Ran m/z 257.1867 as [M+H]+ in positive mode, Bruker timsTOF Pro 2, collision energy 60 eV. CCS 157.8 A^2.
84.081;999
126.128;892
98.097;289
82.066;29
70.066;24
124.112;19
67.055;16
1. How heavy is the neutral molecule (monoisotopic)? 256.1787
2. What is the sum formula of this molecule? C13H24N2O3
3. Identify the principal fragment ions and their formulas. 126.128 C8H16N+, 98.097 C6H12N+, 84.081 C5H10N+
4. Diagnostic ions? 84.081 = tetrahydropyridinium (piperidine type)
5. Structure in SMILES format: CCCN1CCCCC1C(=O)N(C)CCC(=O)O
